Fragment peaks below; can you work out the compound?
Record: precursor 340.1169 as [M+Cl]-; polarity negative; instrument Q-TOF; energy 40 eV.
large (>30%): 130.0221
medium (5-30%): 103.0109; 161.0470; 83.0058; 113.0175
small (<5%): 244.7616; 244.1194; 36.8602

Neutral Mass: 305.1463
Precursor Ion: C12H18ClF3N5O-
Fragments: 130.0221 C4H2F2N3-
Formula: C12H18F3N5O
Rdbe: 5
Groups: amide, secondary amine, piperidine, trifluoromethyl
Smiles: CC1NCCCC1C(=O)NCC(n1cncn1)C(F)(F)F
